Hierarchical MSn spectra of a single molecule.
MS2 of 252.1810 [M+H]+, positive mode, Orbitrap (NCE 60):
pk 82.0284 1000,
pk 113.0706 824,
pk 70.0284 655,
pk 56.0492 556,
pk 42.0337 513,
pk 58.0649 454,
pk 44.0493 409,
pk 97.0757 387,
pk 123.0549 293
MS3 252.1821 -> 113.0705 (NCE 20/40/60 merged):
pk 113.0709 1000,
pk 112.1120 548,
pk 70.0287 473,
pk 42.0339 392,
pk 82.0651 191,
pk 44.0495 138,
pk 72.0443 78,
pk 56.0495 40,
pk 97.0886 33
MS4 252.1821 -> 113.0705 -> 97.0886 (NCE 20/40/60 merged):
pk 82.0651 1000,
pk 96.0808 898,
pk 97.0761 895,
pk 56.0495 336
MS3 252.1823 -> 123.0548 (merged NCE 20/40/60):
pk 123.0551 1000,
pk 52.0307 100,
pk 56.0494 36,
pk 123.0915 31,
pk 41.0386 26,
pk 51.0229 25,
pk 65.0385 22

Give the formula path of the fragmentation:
C12H22N5O+ -(C7H13N3)-> C5H9N2O+
C12H22N5O+ -(C6H15N3)-> C6H7N2O+
formula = C12H21N5O
smiles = CC(C)C1CN(C)CCN1C(=O)c1cnnn1C
